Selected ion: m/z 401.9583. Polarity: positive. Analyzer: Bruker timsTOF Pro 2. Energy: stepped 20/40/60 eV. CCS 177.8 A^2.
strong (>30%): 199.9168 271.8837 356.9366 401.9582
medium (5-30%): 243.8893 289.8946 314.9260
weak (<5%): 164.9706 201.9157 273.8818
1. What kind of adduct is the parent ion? [M+H]+
2. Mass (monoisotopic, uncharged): 400.9503
3. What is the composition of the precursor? C13H13BrN3O3S2+
4. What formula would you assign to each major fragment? 356.9366 C12H10BrN2O2S2+, 314.9260 C10H8BrN2OS2+, 271.8837 C8H3BrNOS2+, 243.8893 C7H3BrNS2+, 164.9706 C7H3NS2+
5. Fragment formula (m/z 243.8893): C7H3BrNS2+
6. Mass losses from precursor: CH3NO (formamide (or NH3 + CO)) to 356.9366
7. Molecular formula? C13H12BrN3O3S2
8. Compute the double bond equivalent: 9
9. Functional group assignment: amide; morpholine; thiophene; thiazole; aryl bromide
10. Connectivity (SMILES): NC(=O)C1CN(C(=O)c2csc(-c3cc(Br)cs3)n2)CCO1
11. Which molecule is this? 4-[2-(4-bromothiophen-2-yl)-1,3-thiazole-4-carbonyl]morpholine-2-carboxamide
